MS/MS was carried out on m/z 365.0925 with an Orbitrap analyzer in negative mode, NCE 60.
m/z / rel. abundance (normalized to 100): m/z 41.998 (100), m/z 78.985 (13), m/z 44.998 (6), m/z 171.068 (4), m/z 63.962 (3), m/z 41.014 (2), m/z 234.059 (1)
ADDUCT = [M+HCOO]-
CANDIDATE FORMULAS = C14H16N4O3S (0.0 ppm), C9H16F4N4O2S (+4.0 ppm), C12H23Cl2FO4 (-4.5 ppm); 37 CHNOPSFCl formulas within 5 ppm
FORMULA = C14H16N4O3S
PRECURSOR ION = C15H17N4O5S-
DIAGNOSTIC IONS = 41.998 = cyanate
CLASS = Organoheterocyclic compounds > Pyrroles > Substituted pyrroles
SMILES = NC(N)=NC(=O)c1cc(S(C)(=O)=O)c(-n2cccc2)cc1C
NAME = Eniporide
